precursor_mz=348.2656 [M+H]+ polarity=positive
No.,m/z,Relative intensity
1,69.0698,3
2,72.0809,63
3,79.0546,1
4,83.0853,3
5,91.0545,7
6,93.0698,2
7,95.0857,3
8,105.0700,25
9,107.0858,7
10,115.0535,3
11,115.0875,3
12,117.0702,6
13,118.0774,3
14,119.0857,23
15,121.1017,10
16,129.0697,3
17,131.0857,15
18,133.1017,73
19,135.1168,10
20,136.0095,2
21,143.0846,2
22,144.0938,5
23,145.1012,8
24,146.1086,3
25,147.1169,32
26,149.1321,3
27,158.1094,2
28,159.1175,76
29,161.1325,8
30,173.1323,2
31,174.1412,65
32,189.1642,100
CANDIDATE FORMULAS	C20H33N3O2 (+3.0 ppm), C15H34ClN7 (+5.5 ppm), C25H33N (-8.6 ppm); 10 CHNOPSFCl formulas within 10 ppm
FORMULA	C20H33N3O2
PRECURSOR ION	C20H34N3O2+
DIAGNOSTIC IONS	72.0809 = valine immonium
SMILES	Cc1cc(C(C)(C)C)cc(C)c1CCNC(=O)C(NC(N)=O)C(C)C
INSTRUMENT	Bruker timsTOF Pro 2
COLLISION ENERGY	60 eV
CCS	191.3
